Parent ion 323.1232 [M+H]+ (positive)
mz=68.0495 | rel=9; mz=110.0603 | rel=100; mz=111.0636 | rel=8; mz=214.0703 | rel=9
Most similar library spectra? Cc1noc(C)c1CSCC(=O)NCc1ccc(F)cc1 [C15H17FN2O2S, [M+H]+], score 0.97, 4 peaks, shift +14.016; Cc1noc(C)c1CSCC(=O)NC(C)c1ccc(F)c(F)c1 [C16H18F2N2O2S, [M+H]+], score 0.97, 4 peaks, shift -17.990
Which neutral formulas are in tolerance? C18H23ClOS (+0.3 ppm), C16H19FN2O2S (+2.5 ppm), C9H19F4N4O2P (-7.0 ppm), C13H23FN2O2S2 (-8.0 ppm); 60 CHNOPSFCl formulas within 10 ppm
Deduce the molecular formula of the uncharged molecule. C16H19FN2O2S
Functional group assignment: amide, thioether, benzene ring, aryl fluoride
Annotated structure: Cc1noc(C)c1CSCC(=O)NCCc1ccc(F)cc1
Compound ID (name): 2-{[(3,5-dimethyl-1,2-oxazol-4-yl)methyl]sulfanyl}-N-[2-(4-fluorophenyl)ethyl]acetamide
Which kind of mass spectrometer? Bruker timsTOF Pro 2
CE: 20 eV
Collision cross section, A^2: 164.8
